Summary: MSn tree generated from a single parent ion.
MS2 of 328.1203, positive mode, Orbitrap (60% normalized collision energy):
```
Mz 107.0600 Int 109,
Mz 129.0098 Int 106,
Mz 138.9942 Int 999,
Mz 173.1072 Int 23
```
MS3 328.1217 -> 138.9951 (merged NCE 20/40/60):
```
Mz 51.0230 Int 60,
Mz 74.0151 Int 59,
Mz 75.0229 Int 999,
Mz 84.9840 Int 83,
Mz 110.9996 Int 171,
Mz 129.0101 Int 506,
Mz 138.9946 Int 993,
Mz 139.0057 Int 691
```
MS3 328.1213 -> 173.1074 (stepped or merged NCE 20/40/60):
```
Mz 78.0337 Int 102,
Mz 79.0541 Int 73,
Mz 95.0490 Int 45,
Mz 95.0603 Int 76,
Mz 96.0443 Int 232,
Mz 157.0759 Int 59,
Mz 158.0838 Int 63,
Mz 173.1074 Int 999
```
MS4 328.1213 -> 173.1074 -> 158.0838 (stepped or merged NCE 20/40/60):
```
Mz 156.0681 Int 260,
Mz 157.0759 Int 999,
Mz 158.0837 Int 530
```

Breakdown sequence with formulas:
C18H19ClN3O+ -(C11H15N3)-> C7H4ClO+
C18H19ClN3O+ -(C7H6ClNO)-> C11H13N2+ -(CH3)-> C10H10N2+
ADDUCT: [M+H]+
FORMULA: C18H18ClN3O
SMILES: O=C(c1cccc(Cl)c1)N1CCC2CN(c3ccccn3)CC21
